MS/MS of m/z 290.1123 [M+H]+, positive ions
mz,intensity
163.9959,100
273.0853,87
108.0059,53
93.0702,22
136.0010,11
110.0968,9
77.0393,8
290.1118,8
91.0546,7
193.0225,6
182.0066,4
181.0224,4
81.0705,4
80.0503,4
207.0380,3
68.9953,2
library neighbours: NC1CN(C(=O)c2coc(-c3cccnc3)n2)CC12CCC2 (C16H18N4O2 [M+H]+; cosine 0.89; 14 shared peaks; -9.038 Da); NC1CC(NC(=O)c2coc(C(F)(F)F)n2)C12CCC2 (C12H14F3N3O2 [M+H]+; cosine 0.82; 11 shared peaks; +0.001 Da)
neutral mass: 289.1038
formula: C12H14F3N3O2
precursor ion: C12H15F3N3O2+
groups: amide, primary amine, pyrrolidine, trifluoromethyl
smiles: c1oc(C(F)(F)F)nc1C(=O)N1CC(N)C2(CCC2)C1
instrument: Bruker timsTOF Pro 2
collision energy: stepped 20/40/60 eV
